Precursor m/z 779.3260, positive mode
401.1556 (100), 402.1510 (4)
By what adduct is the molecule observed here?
[2M+Na]+
Exact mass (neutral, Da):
378.1667
Suggest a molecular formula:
C19H21F3N4O
Note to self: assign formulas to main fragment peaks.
401.1556 C19H21F3N4NaO+
Instrument:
Bruker timsTOF Pro 2
CE:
stepped 20/40/60 eV
Collision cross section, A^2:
256.6
